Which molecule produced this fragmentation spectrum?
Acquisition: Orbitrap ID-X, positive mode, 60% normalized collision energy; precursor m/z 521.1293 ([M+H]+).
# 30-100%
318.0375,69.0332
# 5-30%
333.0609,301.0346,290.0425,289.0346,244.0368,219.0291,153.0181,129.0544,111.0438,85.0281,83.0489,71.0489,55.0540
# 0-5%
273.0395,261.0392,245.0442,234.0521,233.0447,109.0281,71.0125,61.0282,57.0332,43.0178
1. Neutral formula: C24H24O13
2. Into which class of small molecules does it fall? Flavonoids / Flavonoid glycosides
3. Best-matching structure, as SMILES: COc1c(O)cc(-c2oc3cc(O)cc(O)c3c(=O)c2OC2OC(C)C(OC(C)=O)C(O)C2O)cc1O
4. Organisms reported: Syzygium cumini
